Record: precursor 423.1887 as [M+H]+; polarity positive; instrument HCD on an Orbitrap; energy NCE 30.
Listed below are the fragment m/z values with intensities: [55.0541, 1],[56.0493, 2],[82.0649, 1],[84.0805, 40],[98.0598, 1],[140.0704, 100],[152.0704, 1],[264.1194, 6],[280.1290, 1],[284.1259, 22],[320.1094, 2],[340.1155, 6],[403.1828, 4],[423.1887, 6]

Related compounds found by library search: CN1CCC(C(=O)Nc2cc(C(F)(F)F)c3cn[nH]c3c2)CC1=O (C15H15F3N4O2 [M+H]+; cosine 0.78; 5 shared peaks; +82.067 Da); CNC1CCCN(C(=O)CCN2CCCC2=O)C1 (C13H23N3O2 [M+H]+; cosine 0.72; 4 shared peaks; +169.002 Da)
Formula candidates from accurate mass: C27H28ClFO (+0.4 ppm), C18H24F2N8S (+0.4 ppm), C22H25F3N2O3 (-0.7 ppm), C11H31ClN8O5S (-2.9 ppm), C18H27N6O4P (-4.1 ppm); 81 CHNOPSFCl formulas within 5 ppm
What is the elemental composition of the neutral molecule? C22H25F3N2O3
Molecular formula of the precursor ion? C22H26F3N2O3+
Fragmentation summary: 403.1828 C22H25F2N2O3+, 284.1259 C15H17F3NO+, 264.1194 C15H16F2NO+, 140.0704 C7H10NO2+, 84.0805 C5H10N+
Neutral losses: FH (hydrogen fluoride) to 403.1828
Are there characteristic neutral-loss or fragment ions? 84.0805 = tetrahydropyridinium (piperidine type)
Can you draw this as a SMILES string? c1c(OC2CCN(C(=O)CCc3ccc(C(F)(F)F)cc3)CC2)cc(C)n(C)c1=O
